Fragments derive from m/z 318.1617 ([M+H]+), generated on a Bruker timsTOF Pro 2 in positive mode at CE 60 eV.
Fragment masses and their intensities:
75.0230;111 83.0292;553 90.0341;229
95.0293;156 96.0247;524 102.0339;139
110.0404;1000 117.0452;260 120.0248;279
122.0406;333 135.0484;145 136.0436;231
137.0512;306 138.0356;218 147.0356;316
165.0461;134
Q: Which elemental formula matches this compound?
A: C17H20FN3O2
Q: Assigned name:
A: 3-(2-{5-[(2S,3S)-2-tert-butyloxolan-3-yl]-1,3,4-oxadiazol-2-yl}ethenyl)-5-fluoropyridine
Q: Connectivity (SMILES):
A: CC(C)(C)C1OCCC1c1nnc(C=Cc2cncc(F)c2)o1
